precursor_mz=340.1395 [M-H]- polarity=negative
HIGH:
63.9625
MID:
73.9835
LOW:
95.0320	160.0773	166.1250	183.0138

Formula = C17H24FNO3S
Groups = amide; sulfone; benzene ring; aryl fluoride
Smiles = CC(C(=O)NCC1CCCCC1)S(=O)(=O)Cc1ccc(F)cc1
Instrument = Bruker timsTOF Pro 2
Collision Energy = 60 eV
Ccs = 180.2
